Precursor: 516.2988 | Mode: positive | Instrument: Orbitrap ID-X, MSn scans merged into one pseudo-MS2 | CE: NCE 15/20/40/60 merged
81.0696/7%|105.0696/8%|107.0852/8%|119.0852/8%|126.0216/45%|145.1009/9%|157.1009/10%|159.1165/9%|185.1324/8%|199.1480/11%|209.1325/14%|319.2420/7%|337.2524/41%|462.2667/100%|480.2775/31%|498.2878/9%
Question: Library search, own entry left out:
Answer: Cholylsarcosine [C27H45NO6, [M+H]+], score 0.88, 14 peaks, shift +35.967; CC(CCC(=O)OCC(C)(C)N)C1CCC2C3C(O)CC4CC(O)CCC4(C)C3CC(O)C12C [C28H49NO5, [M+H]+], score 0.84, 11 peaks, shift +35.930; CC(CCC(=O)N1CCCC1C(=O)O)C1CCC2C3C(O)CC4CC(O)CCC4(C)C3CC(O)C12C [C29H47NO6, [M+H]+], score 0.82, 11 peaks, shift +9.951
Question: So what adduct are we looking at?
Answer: [M+H]+
Question: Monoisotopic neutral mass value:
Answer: 515.2917
Question: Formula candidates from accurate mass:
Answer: C26H45NO7S (-0.3 ppm), C18H43FN9O3PS (-3.1 ppm), C27H38F5N3O (-3.8 ppm); 72 CHNOPSFCl formulas within 5 ppm
Question: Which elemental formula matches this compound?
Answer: C26H45NO7S
Question: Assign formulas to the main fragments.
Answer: 462.2667 C26H40NO4S+, 337.2524 C24H33O+, 126.0216 C2H8NO3S+
Question: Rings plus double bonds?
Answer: 5
Question: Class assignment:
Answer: Lipids and lipid-like molecules > Steroids and steroid derivatives
Question: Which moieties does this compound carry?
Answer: amide; alcohol; sulfonic acid; steroid-type tetracycle
Question: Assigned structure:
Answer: C(CC(=O)NCCS(=O)(=O)O)C(C)C1CCC2C3C(O)CC4CC(O)CCC4(C)C3CC(O)C12C
Question: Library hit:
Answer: Taurocholic acid
Question: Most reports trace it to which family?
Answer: Hominidae
